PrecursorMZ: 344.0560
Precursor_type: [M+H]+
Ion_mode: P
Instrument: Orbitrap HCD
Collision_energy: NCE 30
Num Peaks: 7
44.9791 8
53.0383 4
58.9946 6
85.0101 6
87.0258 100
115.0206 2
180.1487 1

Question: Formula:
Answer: C15H12F3NO3S
Question: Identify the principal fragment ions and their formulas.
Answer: 87.0258 C4H7S+, 85.0101 C4H5S+, 58.9946 C2H3S+, 53.0383 C4H5+, 44.9791 CHS+
Question: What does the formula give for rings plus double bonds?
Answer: 9
Question: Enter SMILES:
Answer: CSC1(C(=O)Nc2ccc3oc(C(F)(F)F)cc(=O)c3c2)CC1
